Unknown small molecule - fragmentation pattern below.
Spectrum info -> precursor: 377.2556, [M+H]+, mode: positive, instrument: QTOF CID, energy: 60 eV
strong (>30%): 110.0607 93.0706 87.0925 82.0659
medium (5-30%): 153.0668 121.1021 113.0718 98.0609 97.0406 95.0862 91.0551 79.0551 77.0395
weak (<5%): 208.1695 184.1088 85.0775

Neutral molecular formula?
C20H32N4O3
Structural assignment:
CCc1ncc(CNC(=O)N2CCN(C(=O)CCC3CCCCC3)CC2)o1
